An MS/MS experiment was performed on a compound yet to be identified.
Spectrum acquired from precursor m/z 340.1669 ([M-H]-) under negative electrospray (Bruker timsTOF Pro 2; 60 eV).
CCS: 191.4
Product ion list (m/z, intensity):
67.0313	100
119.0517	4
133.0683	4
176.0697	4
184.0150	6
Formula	C19H23N3O3
Smiles	O=C(NC1CC(Cn2cccn2)CC1O)c1cccc2c1COCC2
Name	rac-N-[(1R,2R)-2-hydroxy-4-[(1H-pyrazol-1-yl)methyl]cyclopentyl]-3,4-dihydro-1H-2-benzopyran-8-carboxamide
